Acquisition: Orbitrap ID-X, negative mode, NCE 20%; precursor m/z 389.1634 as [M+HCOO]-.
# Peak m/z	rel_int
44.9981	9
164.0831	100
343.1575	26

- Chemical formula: C18H21FN4O2
- Determine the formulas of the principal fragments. 343.1575 C18H20FN4O2-, 164.0831 C8H10N3O-
- Any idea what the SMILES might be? C(=O)(c1ccc(NC(=O)NC(C)c2ccc(F)cc2C)nc1)N(C)C
